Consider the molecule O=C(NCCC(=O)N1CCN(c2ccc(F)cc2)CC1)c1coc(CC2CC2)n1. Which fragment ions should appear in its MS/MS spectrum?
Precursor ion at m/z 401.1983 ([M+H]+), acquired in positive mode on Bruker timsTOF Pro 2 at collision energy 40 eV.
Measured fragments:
138.0717/51,150.0552/999,167.0819/124,168.0661/53,179.0820/857,181.1143/257
221.0928/84,235.1248/68
Ion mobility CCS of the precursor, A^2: 205.4
